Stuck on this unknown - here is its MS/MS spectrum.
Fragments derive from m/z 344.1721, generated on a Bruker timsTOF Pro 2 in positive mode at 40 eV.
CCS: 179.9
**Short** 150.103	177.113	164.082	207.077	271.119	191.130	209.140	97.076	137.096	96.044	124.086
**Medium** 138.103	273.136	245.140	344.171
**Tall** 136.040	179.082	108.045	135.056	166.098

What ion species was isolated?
[M+H]+
Which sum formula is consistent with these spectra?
C17H21N5O3
Annotated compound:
4-{2-[2-(dimethylamino)pyrimidin-4-yl]morpholine-4-carbonyl}-6-methylpyridin-2-ol
Structure, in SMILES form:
Cc1cc(C(=O)N2CCOC(c3ccnc(N(C)C)n3)C2)cc(O)n1
